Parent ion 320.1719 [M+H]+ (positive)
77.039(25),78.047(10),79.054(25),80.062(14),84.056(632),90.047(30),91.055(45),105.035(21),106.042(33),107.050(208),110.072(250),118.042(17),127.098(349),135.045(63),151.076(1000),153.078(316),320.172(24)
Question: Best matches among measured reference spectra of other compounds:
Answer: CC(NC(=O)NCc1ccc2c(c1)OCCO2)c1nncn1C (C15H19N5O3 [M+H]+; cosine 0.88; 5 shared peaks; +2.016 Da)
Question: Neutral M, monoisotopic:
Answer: 319.1644
Question: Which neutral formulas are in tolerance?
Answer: C15H21N5O3 (+0.6 ppm), C13H26N3O4P (-4.6 ppm), C14H25NO7 (+4.8 ppm), C9H23F2N5O5 (-6.6 ppm); 20 CHNOPSFCl formulas within 10 ppm
Question: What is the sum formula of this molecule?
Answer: C15H21N5O3
Question: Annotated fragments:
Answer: 151.076 C9H11O2+, 127.098 C5H11N4+, 84.056 C3H6N3+
Question: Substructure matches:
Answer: methoxy, urea, benzene ring
Question: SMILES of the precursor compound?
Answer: COc1ccc(CNC(=O)NC(C)c2nncn2C)cc1OC
Question: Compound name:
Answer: 1-[(3,4-dimethoxyphenyl)methyl]-3-[1-(4-methyl-4H-1,2,4-triazol-3-yl)ethyl]urea
Question: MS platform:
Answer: Bruker timsTOF Pro 2
Question: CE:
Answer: 20/40/60 eV combined
Question: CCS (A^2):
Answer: 169.2
